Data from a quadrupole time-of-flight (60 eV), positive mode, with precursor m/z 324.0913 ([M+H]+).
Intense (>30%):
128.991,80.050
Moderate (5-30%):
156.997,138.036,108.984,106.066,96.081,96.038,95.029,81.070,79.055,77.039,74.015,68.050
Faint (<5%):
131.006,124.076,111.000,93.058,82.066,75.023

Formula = C15H15ClFN3O2
Name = rac-(1R,2R,4S)-2-{3-[(4-chloro-3-fluorophenoxy)methyl]-1,2,4-oxadiazol-5-yl}-7-azabicyclo[2.2.1]heptane
Smiles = Fc1cc(OCc2noc(C3CC4CCC3N4)n2)ccc1Cl
